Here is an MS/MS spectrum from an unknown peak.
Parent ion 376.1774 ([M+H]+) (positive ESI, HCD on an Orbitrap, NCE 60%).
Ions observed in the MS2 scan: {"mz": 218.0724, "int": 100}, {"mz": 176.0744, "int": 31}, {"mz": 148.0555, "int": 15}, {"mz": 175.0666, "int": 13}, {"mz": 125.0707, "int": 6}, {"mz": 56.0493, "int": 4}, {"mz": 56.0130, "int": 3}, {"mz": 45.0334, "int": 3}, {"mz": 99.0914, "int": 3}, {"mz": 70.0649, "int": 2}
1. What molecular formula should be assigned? C18H22FN5O3
2. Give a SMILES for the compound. COCC(=O)N1CCN(C(=O)NCc2ccc(-n3ccnc3)c(F)c2)CC1
3. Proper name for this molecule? N-{[3-fluoro-4-(1H-imidazol-1-yl)phenyl]methyl}-4-(2-methoxyacetyl)piperazine-1-carboxamide
